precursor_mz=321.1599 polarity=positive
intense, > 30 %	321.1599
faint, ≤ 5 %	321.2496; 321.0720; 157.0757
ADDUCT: [M+H]+
CANDIDATE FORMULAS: C20H20N2O2 (+0.5 ppm), C13H25F4O2P (-0.6 ppm), C12H21F5N2O2 (+1.0 ppm), C13H20N8S (-1.7 ppm); 18 CHNOPSFCl formulas within 5 ppm
FORMULA: C20H20N2O2
GROUPS: methoxy; benzene ring; pyridine
SMILES: COc1cc2c(cc1OC)CN(c1ccnc3ccccc13)CC2
NAME: 4-(6,7-dimethoxy-1,2,3,4-tetrahydroisoquinolin-2-yl)quinoline
INSTRUMENT: Orbitrap ID-X
COLLISION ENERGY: NCE 20
